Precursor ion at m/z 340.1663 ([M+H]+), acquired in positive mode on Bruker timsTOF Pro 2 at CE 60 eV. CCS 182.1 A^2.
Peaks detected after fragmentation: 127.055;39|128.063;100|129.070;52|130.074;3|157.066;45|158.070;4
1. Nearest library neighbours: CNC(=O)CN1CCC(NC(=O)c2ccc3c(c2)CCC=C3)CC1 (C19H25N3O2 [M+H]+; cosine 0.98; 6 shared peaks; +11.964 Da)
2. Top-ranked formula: C19H21N3O3
3. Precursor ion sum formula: C19H22N3O3+
4. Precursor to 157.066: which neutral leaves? C8H13N3O2
5. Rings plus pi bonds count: 11
6. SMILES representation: C1C(c2nnc(C)o2)OC(C)CN1C(=O)c1ccc2c(c1)CCC=C2
